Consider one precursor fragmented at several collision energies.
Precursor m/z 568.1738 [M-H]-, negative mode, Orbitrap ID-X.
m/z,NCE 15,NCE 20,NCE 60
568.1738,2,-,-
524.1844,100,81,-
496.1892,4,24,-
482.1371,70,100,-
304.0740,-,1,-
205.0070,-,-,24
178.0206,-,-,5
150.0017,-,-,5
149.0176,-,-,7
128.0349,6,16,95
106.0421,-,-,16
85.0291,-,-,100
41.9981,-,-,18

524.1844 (C27H30N3O6S-) rules the low-energy spectrum, and 85.0291 (C4H5O2-) rules the high-energy one.
Exercise: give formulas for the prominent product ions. 524.1844 C27H30N3O6S-, 496.1892 C26H30N3O5S-, 85.0291 C4H5O2-, 41.9981 CNO-. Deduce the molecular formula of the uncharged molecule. C28H31N3O8S. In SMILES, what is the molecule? s1c(-c2ncco2)c(C)c2c(=O)n(C(C)(C)C(=O)O)c(=O)n(CC(OC3CCOCC3)c3ccccc3OC)c12. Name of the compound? Firsocostat.
